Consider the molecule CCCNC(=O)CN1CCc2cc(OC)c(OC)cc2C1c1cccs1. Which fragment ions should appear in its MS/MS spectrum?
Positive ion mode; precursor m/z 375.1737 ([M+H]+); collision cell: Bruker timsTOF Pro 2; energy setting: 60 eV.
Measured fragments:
tall [over 30%]:
97.011 [C5H5S+], 176.074, 213.037 [C13H9OS+], 190.087 [C11H12NO2+], 160.076 [C10H10NO+], 146.062
medium [5 to 30%]:
132.057 [C9H8O+]
Collision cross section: 193.5
